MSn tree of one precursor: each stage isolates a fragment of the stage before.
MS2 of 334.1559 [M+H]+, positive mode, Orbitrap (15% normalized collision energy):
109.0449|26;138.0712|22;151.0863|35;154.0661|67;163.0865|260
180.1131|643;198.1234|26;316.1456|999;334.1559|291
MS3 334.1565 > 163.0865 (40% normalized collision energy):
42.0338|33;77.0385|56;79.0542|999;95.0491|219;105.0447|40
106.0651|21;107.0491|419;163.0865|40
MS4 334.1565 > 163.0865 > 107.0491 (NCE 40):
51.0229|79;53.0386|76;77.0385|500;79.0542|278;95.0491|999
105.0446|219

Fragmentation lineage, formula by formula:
C17H21FN3O3+ -(C8H10FNO2)-> C9H11N2O+ -(C2H4N2)-> C7H7O+
formula	C17H20FN3O3
smiles	Cc1noc(C2CC(O)C(CNC(=O)Cc3ccc(F)cc3)C2)n1
